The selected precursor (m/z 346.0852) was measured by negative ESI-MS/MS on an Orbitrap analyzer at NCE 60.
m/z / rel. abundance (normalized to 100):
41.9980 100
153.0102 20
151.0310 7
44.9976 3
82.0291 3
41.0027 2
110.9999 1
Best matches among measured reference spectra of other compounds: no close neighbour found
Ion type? [M-H]-
Formula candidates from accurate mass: C18H18ClNO4 (+0.1 ppm), C20H9N7 (+1.5 ppm), C9H22N3O7PS (+2.5 ppm); 41 CHNOPSFCl formulas within 5 ppm
What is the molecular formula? C18H18ClNO4
What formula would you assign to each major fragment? 44.9976 CHO2-; 41.9980 CNO-
Elucidated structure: c1cc(C(CNC(=O)OCc2ccccc2)CC(=O)O)ccc1Cl
